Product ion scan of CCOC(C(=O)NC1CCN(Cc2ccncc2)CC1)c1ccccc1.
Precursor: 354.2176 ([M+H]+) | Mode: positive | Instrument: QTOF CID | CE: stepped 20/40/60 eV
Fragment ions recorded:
Ion m/z | Abund
:-: | :-:
354.219 | 1000
173.108 | 917
92.050 | 459
147.093 | 248
175.123 | 232
80.050 | 127
107.050 | 95
79.055 | 88
Ion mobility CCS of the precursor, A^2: 185.5
